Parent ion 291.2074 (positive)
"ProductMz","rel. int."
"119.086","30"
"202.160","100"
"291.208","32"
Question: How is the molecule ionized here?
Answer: [M+H]+
Question: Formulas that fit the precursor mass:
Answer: C17H26N2O2 (+2.4 ppm), C12H27ClN6 (+5.3 ppm), C10H23FN8O (+7.7 ppm); 8 CHNOPSFCl formulas within 10 ppm
Question: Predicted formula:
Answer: C17H26N2O2
Question: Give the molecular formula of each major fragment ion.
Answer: 202.160 C14H20N+; 119.086 C9H11+
Question: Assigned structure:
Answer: CCc1ccc(CN2CCC(N(C)CC(=O)O)CC2)cc1
Question: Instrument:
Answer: Bruker timsTOF Pro 2
Question: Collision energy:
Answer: 20 eV
Question: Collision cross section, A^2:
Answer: 167.7
